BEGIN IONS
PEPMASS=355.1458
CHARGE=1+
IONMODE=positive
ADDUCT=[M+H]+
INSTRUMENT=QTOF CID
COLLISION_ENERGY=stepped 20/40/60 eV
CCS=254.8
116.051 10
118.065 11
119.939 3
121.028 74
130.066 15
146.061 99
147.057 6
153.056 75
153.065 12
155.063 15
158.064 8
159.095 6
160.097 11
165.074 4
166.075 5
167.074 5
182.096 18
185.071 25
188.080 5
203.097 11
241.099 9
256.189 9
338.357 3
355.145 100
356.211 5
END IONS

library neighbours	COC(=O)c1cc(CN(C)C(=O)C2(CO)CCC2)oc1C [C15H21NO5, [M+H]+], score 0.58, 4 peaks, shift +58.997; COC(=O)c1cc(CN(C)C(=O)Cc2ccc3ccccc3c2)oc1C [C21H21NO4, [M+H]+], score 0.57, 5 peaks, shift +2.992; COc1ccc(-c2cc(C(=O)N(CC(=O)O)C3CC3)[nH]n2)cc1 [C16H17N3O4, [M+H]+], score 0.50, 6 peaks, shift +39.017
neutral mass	354.1380
candidate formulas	C13H24F5O3P (+0.6 ppm), C20H19FN2O3 (+1.6 ppm), C12H26N4O4S2 (-2.9 ppm), C15H25F2O5P (-6.3 ppm), C10H23ClN8O2S (+9.0 ppm); 79 CHNOPSFCl formulas within 10 ppm
formula	C20H19FN2O3
precursor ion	C20H20FN2O3+
groups	amide, phenol, benzene ring, pyrrolidine, aryl fluoride
smiles	O=C(C1CCCN1C(=O)c1ccccc1O)N1CCc2c(F)cccc21
name	2-[2-(4-fluoro-2,3-dihydro-1H-indole-1-carbonyl)pyrrolidine-1-carbonyl]phenol
